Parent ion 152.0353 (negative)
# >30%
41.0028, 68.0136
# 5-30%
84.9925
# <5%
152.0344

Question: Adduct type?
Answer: [M-H]-
Question: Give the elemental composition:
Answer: C7H7NO3
Question: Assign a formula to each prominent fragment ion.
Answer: 68.0136 C3H2NO-
Question: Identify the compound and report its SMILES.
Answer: O=C(O)c1conc1C1CC1
Question: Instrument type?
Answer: Orbitrap ID-X
Question: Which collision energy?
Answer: 20% (normalized)
